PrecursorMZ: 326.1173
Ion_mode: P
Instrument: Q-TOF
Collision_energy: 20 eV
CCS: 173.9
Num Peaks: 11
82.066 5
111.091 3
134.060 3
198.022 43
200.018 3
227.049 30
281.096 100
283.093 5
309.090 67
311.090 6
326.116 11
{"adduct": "[M+H]+", "neutral_losses": "CH3 (a methyl radical) to 311.090; H3N (ammonia) to 309.090; CH3NO (formamide (or NH3 + CO)) to 281.096", "formula": "C14H19N3O4S", "smiles": "CC(=O)Nc1ccc(S(=O)(=O)N2CCC(C(N)=O)CC2)cc1", "name": "1-(4-acetamidobenzenesulfonyl)piperidine-4-carboxamide"}
